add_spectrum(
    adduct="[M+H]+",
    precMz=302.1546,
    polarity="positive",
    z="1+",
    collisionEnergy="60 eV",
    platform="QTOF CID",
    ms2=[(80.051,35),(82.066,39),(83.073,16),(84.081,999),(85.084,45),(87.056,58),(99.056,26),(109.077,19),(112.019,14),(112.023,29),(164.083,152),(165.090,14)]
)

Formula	C13H23N3O3S
Smiles	CC1CC(S(=O)(=O)N2CCCC(N3CCNC3=O)C2)C1
